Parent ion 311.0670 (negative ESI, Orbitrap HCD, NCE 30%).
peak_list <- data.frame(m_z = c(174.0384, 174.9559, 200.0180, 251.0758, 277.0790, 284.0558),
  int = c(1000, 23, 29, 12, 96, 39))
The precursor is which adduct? [M-H]-
Possible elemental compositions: C13H16ClF3O3 (+0.9 ppm), C10H13N6O4P (+2.2 ppm), C17H13FN2OS (+3.2 ppm), C8H17Cl2F3N4O (+3.6 ppm), C16H15ClF2O2 (+4.5 ppm); 37 CHNOPSFCl formulas within 5 ppm
Write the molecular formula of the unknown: C17H13FN2OS
Unsaturation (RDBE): 12
Functional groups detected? amide, benzene ring, thiophene, aryl fluoride
Any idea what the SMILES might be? c1cc(NC(=O)c2cc(-c3ccccc3)sc2N)ccc1F
